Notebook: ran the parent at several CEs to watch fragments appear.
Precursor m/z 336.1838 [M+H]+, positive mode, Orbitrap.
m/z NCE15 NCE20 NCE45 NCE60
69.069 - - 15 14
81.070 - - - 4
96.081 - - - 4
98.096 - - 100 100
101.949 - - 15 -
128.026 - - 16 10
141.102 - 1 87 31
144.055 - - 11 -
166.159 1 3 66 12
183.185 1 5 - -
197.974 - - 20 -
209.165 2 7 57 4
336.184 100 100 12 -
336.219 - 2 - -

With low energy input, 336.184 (C18H27ClN3O+) is the prominent product ion; with high energy input, 98.096 (C6H12N+) is.
FRAGMENTS: 209.165 C12H21N2O+; 166.159 C11H20N+; 141.102 C7H13N2O+; 128.026 C6H7ClN+; 98.096 C6H12N+; 69.069 C5H9+
FORMULA: C18H26ClN3O
SMILES: O=C(NCC1CCN(C2CCCC2)CC1)Nc1ccccc1Cl
